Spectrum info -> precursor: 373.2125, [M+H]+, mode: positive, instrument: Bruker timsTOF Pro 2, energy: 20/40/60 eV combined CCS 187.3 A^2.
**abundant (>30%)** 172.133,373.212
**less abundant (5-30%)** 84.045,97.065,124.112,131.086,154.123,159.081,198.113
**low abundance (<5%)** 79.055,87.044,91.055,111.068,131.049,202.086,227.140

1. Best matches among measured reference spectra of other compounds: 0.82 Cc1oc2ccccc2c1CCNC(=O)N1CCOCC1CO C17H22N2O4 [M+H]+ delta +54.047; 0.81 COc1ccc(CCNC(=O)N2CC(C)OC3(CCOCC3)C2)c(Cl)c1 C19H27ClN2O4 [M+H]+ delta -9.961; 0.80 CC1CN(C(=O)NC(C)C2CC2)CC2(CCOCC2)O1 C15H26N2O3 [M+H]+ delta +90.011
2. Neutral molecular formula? C21H28N2O4
3. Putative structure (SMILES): Cc1oc2ccccc2c1CCNC(=O)N1CC(C)OC2(CCOCC2)C1
